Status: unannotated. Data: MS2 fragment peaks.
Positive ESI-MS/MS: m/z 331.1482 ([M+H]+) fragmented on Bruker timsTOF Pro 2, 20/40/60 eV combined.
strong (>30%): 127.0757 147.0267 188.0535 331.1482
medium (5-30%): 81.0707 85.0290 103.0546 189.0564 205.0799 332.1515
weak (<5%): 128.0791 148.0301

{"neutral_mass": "330.1402", "precursor_ion": "C18H23N2O2S+", "fragments": "205.0799 C11H13N2S+; 188.0535 C11H10NS+; 127.0757 C7H11O2+", "formula": "C18H22N2O2S", "rdbe": "9", "groups": "amide, benzene ring, thiazole", "smiles": "Cc1nc(-c2cccc(CNC(=O)CCC3CCCO3)c2)cs1", "name": "N-{[3-(2-methyl-1,3-thiazol-4-yl)phenyl]methyl}-3-(oxolan-2-yl)propanamide"}
